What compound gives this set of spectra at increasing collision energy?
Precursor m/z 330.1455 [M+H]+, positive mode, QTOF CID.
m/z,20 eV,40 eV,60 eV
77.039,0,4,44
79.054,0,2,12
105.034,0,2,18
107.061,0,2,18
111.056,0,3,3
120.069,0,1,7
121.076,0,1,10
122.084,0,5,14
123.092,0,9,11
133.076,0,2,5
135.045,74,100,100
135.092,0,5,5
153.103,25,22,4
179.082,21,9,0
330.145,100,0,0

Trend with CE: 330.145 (C17H20N3O4+) dominant early, 135.045 (C8H7O2+) dominant late.
1. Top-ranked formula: C17H19N3O4
2. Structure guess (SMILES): Cn1ccnc1C1OCCC1C(=O)NCc1ccc2c(c1)OCO2
